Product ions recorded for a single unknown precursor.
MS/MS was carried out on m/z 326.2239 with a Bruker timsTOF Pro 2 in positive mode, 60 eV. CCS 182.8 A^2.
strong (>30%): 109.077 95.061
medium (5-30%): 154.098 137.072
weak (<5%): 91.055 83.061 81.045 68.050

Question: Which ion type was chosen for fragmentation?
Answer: [M+H]+
Question: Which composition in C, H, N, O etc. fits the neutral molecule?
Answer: C20H27N3O
Question: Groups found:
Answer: amide, benzene ring, imidazole
Question: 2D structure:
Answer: Cn1cncc1CCC(=O)NC1(Cc2ccccc2)CCCCC1
